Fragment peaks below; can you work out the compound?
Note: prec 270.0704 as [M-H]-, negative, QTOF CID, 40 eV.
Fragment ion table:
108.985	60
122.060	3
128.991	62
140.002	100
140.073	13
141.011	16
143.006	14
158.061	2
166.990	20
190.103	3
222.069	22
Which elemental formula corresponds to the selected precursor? C13H14ClFNO2-
Deduce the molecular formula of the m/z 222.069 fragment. C12H13ClNO-
Candidate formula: C13H15ClFNO2
Assigned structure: C1CCN(Cc2ccc(Cl)cc2F)C(C(=O)O)C1
